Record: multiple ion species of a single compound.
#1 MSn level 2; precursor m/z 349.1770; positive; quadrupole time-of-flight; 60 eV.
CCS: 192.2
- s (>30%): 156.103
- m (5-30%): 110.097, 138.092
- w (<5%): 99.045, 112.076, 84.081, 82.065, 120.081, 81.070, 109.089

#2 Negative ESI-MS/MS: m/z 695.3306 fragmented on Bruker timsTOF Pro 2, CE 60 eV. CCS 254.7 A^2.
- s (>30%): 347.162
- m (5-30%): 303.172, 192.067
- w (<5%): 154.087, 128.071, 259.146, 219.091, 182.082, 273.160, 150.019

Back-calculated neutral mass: 348.1697 from 349.1770 as [M+H]+; 348.1689 from 695.3306 as [2M-H]-.
Predicted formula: C18H24N2O5. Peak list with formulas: from the [2M-H]- precursor, 347.162 C18H23N2O5-; 303.172 C17H23N2O3-; 192.067 C10H10NO3-; 154.087 C8H12NO2-. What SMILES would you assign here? CC(C(=O)Nc1ccc2c(c1)OCCCO2)N1CCC(C(=O)O)CC1. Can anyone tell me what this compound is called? 1-{1-[(3,4-dihydro-2H-1,5-benzodioxepin-7-yl)carbamoyl]ethyl}piperidine-4-carboxylic acid.
